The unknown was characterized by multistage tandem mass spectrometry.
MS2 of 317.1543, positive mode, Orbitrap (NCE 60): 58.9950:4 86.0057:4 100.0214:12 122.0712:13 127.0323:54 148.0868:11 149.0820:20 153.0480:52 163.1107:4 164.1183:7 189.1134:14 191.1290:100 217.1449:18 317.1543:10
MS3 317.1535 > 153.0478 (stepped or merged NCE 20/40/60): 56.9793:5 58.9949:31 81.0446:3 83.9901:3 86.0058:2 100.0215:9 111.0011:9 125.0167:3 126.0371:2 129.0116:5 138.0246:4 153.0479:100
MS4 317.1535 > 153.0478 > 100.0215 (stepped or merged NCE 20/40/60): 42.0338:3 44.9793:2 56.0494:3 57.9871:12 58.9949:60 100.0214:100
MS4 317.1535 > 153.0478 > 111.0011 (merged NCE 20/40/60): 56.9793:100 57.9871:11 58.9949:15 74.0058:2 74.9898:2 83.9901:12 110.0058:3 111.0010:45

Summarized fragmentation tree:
C15H21N6S+ -(C8H12N4)-> C7H9N2S+ -(C3H3N)-> C4H6NS+
C15H21N6S+ -(C8H12N4)-> C7H9N2S+ -(C3H6)-> C4H3N2S+
ADDUCT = [M+H]+
FORMULA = C15H20N6S
SMILES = c1cc(N2CCN(c3nccs3)CC2)nc(N2CCCC2)n1
NAME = 2-(pyrrolidin-1-yl)-4-[4-(1,3-thiazol-2-yl)piperazin-1-yl]pyrimidine
